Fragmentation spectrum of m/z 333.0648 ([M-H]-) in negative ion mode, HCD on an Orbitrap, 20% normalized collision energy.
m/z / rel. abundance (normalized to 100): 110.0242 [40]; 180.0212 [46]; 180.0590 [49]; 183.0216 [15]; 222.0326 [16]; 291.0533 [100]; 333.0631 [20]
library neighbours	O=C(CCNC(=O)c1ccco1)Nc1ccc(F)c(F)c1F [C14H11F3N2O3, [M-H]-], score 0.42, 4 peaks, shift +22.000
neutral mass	334.0720
formula	C16H15ClN2O4
fragments	291.0533 C14H12ClN2O3-, 222.0326 C11H9ClNO2-, 183.0216 C9H8ClO2-, 180.0590 C10H11ClN-, 110.0242 C5H4NO2-
smiles	O=C(NCCN1Cc2cc(Cl)ccc2OCC1=O)c1ccoc1
